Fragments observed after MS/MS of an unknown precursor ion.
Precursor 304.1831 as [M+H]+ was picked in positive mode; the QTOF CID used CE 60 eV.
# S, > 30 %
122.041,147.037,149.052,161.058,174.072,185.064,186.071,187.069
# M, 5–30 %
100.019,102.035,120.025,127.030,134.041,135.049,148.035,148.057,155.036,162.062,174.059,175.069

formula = C17H22FN3O
groups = tertiary amine, aniline nitrogen, nitrile, benzene ring, piperidine, morpholine, aryl fluoride
smiles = CC1CN(C2CCN(c3cccc(F)c3C#N)CC2)CCO1
